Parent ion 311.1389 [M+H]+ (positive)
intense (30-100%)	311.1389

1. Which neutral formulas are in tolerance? C18H18N2O3 (-0.4 ppm), C9H20FN6O3P (-0.7 ppm), C10H20ClFN6O2 (-1.3 ppm), C14H22F3O2P (+2.2 ppm), C15H19FN2O4 (-4.1 ppm); 20 CHNOPSFCl formulas within 5 ppm
2. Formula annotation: C18H18N2O3
3. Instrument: Orbitrap ID-X
4. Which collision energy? NCE 20
